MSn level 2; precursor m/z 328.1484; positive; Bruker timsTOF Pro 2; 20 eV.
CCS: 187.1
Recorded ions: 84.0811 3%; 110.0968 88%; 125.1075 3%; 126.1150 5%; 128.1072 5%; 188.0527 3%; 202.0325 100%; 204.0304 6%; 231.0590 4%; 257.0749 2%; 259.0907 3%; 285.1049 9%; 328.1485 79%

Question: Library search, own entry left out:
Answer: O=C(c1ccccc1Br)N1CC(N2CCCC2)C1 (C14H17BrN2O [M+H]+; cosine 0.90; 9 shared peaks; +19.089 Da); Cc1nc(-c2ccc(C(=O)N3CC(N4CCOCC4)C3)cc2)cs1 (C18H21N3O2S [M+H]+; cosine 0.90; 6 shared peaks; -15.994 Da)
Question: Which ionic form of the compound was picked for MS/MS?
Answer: [M+H]+
Question: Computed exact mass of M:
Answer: 327.1405
Question: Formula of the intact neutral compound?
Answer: C18H21N3OS
Question: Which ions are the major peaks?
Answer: 285.1049 C16H17N2OS+; 231.0590 C12H11N2OS+; 202.0325 C11H8NOS+; 126.1150 C7H14N2+; 125.1075 C7H13N2+; 110.0968 C7H12N+; 84.0811 C5H10N+
Question: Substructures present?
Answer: amide; tertiary amine; benzene ring; pyrrolidine; thiazole
Question: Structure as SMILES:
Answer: Cc1nc(-c2ccc(C(=O)N3CC(N4CCCC4)C3)cc2)cs1
